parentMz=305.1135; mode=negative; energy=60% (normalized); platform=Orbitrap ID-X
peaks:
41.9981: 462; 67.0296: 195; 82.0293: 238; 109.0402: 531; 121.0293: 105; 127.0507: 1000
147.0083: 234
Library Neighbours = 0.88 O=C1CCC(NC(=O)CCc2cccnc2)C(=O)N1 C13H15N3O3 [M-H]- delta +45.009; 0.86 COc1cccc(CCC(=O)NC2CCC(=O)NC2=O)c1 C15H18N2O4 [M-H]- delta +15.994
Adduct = [M-H]-
Formula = C15H18N2O5
Fragments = 127.0507 C5H7N2O2-; 121.0293 C7H5O2-; 109.0402 C5H5N2O-; 82.0293 C4H4NO-; 67.0296 C3H3N2-; 41.9981 CNO-
Smiles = O=C1CCC(NC(=O)Cc2ccc(OC)c(OC)c2)C(=O)N1
